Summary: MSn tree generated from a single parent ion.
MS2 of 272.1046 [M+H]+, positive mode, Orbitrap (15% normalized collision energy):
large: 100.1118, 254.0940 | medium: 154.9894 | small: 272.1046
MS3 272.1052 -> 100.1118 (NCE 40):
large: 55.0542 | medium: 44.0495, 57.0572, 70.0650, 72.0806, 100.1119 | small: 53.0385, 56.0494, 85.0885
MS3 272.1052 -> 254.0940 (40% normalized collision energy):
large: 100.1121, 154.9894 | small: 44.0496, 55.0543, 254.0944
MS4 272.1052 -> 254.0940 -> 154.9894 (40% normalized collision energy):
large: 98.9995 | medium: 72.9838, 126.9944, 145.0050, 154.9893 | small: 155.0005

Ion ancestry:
C13H19ClNO3+ -(C7H5ClO3)-> C6H14N+
C13H19ClNO3+ -(H2O)-> C13H17ClNO2+ -(C6H13N)-> C7H4ClO2+
Formula: C13H18ClNO3
Smiles: CCN(CC(C)(C)O)C(=O)c1cc(Cl)ccc1O
